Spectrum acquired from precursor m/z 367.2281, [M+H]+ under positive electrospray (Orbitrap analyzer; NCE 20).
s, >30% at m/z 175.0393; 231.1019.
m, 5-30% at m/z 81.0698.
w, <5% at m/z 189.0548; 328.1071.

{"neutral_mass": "366.2195", "precursor_ion": "C24H31O3+", "fragments": "231.1019 C14H15O3+; 175.0393 C10H7O3+; 81.0698 C6H9+", "formula": "C24H30O3", "rdbe": "10", "class": "Prenol lipids / Terpene lactones", "np_class": "Shikimates and Phenylpropanoids > Coumarins > Simple coumarins", "groups": "benzene ring, prenyl", "smiles": "CC(C)=CCCC(C)=CCOc1ccc2ccc(=O)oc2c1CC=C(C)C", "name": "O-geranylosthenol"}
